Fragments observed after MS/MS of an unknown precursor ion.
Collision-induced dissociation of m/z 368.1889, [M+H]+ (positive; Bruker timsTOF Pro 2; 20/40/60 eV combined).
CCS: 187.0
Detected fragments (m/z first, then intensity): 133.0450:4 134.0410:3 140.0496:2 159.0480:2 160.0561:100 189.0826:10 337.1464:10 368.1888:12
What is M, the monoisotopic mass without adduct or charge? 367.1808. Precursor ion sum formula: C20H23FN5O+. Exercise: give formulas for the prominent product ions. 337.1464 C19H18FN4O+; 189.0826 C11H10FN2+; 160.0561 C10H7FN+. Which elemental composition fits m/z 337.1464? C19H18FN4O+. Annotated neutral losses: CH5N (methylamine) to 337.1464. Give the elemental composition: C20H22FN5O. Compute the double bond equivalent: 12. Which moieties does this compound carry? lactam; secondary amine; benzene ring; pyridine; pyrazole; aryl fluoride. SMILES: CN1C(=O)CC(CNCc2ccc(F)c3cccnc23)C1c1cnn(C)c1.
